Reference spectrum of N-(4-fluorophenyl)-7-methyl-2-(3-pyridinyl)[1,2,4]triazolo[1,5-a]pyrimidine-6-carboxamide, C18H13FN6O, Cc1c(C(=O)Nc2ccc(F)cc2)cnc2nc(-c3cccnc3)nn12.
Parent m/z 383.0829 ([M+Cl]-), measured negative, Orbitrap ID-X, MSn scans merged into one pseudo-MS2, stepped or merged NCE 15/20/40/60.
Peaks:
Big peaks [over 30%]: [210.0780 [C11H8N5-] / 347.1057 [C18H12FN6O-]]
Mid-size peaks [5 to 30%]: [209.0699 [C11H7N5-]]
Small peaks [up to 5%]: [117.0453 / 142.0409 / 184.0624 / 208.0621 [C11H6N5-]]
